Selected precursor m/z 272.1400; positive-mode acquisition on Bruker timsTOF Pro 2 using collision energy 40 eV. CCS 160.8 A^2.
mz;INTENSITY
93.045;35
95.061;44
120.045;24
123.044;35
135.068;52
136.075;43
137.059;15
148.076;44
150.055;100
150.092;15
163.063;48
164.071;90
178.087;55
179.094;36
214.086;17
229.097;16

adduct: [M+H]+
neutral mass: 271.1321
formula: C15H17N3O2
smiles: COc1ccc2c(c1)N(Cc1cncnc1)CC(C)O2
